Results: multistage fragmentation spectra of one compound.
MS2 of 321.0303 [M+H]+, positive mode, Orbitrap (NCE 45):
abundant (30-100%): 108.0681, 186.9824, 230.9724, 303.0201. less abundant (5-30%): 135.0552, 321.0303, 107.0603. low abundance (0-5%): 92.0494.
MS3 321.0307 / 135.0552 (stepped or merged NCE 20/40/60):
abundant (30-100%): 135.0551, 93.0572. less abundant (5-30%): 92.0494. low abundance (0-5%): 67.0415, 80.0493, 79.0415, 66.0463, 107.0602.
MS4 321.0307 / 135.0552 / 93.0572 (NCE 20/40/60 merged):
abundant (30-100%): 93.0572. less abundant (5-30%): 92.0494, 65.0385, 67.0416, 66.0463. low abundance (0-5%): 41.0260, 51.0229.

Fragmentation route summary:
C14H11Cl2N4O+, minus C7H4Cl2N2 gives C7H7N2O+, minus CNO gives C6H7N+
{"formula": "C14H10Cl2N4O", "smiles": "O=C(NCc1ccncc1)c1cn2cc(Cl)cc(Cl)c2n1"}
